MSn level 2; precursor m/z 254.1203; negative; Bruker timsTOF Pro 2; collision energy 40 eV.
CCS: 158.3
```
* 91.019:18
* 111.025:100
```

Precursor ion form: [M-H]-. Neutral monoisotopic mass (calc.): 255.1271. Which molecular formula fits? C13H18FNO3. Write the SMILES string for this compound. CC(C)C(O)CCNC(=O)c1c(O)cccc1F.
